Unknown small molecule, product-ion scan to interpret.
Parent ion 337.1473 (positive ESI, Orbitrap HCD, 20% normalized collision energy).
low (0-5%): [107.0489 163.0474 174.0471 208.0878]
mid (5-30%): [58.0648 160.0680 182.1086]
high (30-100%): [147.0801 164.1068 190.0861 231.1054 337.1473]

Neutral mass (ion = [M+H]+): 337.1473 - 1.0073 = 336.1400 Da.
Formula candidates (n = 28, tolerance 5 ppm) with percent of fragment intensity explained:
C16H18F2N4O2 +0.7 ppm, 99%
C17H22FN2O2P -0.8 ppm, 99%
C18H22ClFN2O -1.3 ppm, 99%
C11H16N10O3 -2.0 ppm, 94%
C11H19ClF2N8 +3.3 ppm, 88%
Rather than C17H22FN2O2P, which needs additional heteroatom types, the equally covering C16H18F2N4O2 is selected (+0.7 ppm, RDBE 9).
Product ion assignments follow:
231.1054 C9H13F2N4O+, loss of C7H6O
190.0861 C11H12NO2+, loss of C5H7F2N3
174.0471 C6H6F2N3O+, loss of C10H13NO
164.1068 C10H14NO+, loss of C6H5F2N3O
147.0801 C10H11O+, loss of C6H8F2N4O
107.0489 C7H7O+, loss of C9H12F2N4O
58.0648 C3H8N+, loss of C13H11F2N3O2
Which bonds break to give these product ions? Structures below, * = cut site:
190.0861 *C(=O)N1Cc2ccccc2OCC1C
174.0471 *C(=O)Nc1ccn(CC(F)F)n1
164.1068 *N1Cc2ccccc2OCC1C
147.0801 *Cc1ccccc1OCC(*)C
Assigned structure CC1COc2ccccc2CN1C(=O)Nc1ccn(CC(F)F)n1; molecular formula C16H18F2N4O2.
